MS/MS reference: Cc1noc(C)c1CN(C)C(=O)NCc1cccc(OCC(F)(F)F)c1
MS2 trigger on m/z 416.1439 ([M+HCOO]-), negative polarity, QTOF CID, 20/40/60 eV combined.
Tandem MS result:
STRONG (above 30% of base peak): 241.080 [C11H11F2N2O2-], 261.086 [C11H12F3N2O2-], 370.138 [C17H19F3N3O3-] | MEDIUM (5-30%): 135.025 [C8H4FO-], 155.032 [C8H5F2O-], 164.051, 184.060, 221.073 [C11H10FN2O2-] | WEAK (below 5%): 115.020
CCS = 193.1
